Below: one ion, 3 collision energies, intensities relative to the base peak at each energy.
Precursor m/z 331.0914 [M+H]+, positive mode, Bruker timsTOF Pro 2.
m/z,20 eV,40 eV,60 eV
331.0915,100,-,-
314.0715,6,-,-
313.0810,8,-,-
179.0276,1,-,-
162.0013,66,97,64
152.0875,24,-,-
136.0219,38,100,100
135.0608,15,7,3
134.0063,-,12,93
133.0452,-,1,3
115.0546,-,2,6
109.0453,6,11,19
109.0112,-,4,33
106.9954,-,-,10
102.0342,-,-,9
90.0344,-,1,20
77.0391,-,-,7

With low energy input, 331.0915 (C17H16FN2O2S+) is the prominent product ion; with high energy input, 136.0219 (C7H6NS+) is.
Q: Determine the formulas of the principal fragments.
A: 162.0013 C8H4NOS+; 152.0875 C9H11FN+; 136.0219 C7H6NS+; 135.0608 C9H8F+; 134.0063 C7H4NS+; 109.0453 C7H6F+
Q: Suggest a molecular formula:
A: C17H15FN2O2S
Q: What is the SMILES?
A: O=C(NC(CO)Cc1cccc(F)c1)c1snc2ccccc12
